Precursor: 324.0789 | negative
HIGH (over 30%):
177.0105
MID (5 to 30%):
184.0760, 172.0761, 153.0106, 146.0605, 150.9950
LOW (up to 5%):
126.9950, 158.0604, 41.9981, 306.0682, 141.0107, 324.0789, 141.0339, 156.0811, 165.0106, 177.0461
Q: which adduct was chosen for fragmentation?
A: [M-H]-
Q: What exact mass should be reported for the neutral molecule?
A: 325.0870
Q: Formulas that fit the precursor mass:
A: C17H12FN3O3 (-0.3 ppm), C19H16ClNO2 (-2.4 ppm), C8H18ClF2N3O6 (+2.9 ppm), C13H21Cl2NO4 (+4.3 ppm); 32 CHNOPSFCl formulas within 5 ppm
Q: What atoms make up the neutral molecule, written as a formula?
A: C19H16ClNO2
Q: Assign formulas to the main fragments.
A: 184.0760 C12H10NO-, 177.0105 C10H6ClO-, 172.0761 C11H10NO-, 153.0106 C8H6ClO-, 146.0605 C9H8NO-
Q: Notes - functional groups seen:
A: amide, benzene ring, aryl chloride
Q: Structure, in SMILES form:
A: c1c(Cl)ccc2c1C=C(C(=O)Nc1c(C)cccc1C)C=CO2
Q: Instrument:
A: Orbitrap ID-X
Q: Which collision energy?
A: 45% (normalized)
